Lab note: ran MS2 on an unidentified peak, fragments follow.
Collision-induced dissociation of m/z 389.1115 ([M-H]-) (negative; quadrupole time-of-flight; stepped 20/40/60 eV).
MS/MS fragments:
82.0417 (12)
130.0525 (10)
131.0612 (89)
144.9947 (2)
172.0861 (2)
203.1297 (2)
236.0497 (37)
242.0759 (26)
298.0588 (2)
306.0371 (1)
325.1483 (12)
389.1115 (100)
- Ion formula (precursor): C18H21N4O2S2-
- Fragment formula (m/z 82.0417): C3H4N3-
- What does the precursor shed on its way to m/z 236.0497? C8H11NS
- Write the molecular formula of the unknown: C18H22N4O2S2
- Functional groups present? benzene ring, thiazole
- Name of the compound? 4-benzyl-3-[(2-tert-butyl-1,3-thiazol-4-yl)methanesulfonyl]-5-methyl-4H-1,2,4-triazole
- Give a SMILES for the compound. Cc1nnc(S(=O)(=O)Cc2csc(C(C)(C)C)n2)n1Cc1ccccc1
